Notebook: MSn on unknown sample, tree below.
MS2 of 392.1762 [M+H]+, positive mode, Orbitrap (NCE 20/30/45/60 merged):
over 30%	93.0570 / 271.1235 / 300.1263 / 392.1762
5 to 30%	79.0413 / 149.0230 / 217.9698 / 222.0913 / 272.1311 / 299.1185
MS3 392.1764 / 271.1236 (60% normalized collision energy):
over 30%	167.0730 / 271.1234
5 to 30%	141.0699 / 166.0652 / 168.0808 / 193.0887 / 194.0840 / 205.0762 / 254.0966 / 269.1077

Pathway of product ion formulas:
C26H22N3O+, minus C7H7NO gives C19H15N2+
Empirical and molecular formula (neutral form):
C26H21N3O
Proposed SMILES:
N1(c2ccccc2)C(=O)C(Cc2ccncc2)(Cc2ccncc2)c2ccccc21
Molecule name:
Linopirdine
